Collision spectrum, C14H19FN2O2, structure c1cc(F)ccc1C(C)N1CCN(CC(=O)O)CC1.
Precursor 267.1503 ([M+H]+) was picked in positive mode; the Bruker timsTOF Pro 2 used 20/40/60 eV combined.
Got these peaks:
<mz_array>77.039 99.092 102.049 103.055 123.061 145.098 267.151</mz_array>
<intensity_array>17 17 3 54 100 54 5</intensity_array>
<assignment>"" "C5H11N2+" "" "" "C8H8F+" "C6H13N2O2+" "C14H20FN2O2+"</assignment>
CCS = 159.4
